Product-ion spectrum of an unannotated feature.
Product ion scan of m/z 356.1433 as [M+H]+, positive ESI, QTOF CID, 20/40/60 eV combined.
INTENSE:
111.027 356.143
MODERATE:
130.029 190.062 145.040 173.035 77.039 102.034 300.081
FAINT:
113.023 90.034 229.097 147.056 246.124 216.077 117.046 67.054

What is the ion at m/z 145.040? C8H5N2O+. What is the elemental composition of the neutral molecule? C19H21N3O2S. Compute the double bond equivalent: 11. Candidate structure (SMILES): s1cccc1C(C)NC(=O)c1nn(CC(C)C)c(=O)c2ccccc12.
